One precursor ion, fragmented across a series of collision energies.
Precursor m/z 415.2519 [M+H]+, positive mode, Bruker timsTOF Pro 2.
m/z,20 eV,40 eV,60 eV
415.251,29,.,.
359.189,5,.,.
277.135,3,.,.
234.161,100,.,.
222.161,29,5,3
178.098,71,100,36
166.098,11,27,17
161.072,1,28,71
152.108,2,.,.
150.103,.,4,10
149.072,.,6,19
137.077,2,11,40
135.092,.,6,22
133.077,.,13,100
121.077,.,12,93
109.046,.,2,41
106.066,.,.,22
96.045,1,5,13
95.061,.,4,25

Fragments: 234.161 C13H20N3O+, 137.077 C9H10F+, 135.092 C8H11N2+, 109.046 C7H6F+
Formula: C23H31FN4O2
Smiles: Cn1cc(C2C(CNC(=O)C(C)(C)c3cccc(F)c3)CC(=O)N2C(C)(C)C)cn1
